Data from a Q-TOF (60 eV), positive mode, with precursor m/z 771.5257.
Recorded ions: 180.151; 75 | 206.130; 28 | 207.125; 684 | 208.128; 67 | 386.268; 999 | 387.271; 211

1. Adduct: [2M+H]+
2. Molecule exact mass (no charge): 385.2590
3. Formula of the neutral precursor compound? C20H31N7O
4. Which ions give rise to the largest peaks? 386.268 C20H32N7O+; 207.125 C10H15N4O+; 180.151 C10H18N3+
5. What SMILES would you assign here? CCn1nccc1C1CCN(C(=O)NC2CCc3nnc(C(C)C)n3C2)CC1
